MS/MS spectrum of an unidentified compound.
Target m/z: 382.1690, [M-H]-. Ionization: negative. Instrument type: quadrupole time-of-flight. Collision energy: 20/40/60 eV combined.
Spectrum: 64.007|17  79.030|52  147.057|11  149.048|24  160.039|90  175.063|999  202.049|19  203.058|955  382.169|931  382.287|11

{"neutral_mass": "383.1758", "precursor_ion": "C20H21FN5O2-", "fragments": "203.058 C9H7N4O2-, 175.063 C8H7N4O-", "formula": "C20H22FN5O2", "rdbe": "12", "smiles": "Cn1ncc2c(=O)[nH]c(CCC(=O)N3CCC(c4ccc(F)cc4)CC3)nc21"}
